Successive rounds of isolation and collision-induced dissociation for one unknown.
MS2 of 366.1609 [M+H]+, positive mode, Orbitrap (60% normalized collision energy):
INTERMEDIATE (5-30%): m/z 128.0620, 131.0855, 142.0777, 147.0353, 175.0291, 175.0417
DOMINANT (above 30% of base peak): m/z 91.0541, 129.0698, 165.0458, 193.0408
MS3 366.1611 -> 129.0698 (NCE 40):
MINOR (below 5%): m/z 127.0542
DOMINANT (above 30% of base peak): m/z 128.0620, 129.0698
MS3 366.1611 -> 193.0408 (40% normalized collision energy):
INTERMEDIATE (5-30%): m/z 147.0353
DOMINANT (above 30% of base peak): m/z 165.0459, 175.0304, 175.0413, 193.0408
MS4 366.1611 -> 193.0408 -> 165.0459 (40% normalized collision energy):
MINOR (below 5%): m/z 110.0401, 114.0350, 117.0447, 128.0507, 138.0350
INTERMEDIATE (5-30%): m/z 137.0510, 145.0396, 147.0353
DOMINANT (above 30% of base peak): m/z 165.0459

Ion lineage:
C21H21FN3O2+ -(C11H12FN3O2)-> C10H9+
FORMULA: C21H20FN3O2
SMILES: O=C(NCC1(c2ccccc2)CCOCC1)c1cc(F)cc2nccnc12
